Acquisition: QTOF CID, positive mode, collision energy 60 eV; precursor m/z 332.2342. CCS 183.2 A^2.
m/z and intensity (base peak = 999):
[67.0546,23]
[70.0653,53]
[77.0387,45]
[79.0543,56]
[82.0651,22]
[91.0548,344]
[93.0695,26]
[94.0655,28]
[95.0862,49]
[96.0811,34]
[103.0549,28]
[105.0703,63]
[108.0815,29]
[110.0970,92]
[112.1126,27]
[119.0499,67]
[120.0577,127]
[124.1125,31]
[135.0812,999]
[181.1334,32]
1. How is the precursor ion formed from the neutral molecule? [M+H]+
2. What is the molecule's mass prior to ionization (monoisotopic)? 331.2260
3. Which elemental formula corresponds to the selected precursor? C19H30N3O2+
4. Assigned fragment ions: 135.0812 C9H11O+; 110.0970 C7H12N+; 91.0548 C7H7+
5. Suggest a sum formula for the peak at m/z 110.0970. C7H12N+
6. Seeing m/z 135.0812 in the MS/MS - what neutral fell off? C10H19N3O
7. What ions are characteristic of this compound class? 91.0548 = benzyl/tropylium; 77.0387 = phenyl
8. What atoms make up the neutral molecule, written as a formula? C19H29N3O2
9. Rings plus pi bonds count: 7
10. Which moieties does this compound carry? methoxy, tertiary amine, urea, benzene ring, piperidine
11. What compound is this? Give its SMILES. COc1ccc(CNC(=O)N2CCCC3CN(C)CCC32)cc1C
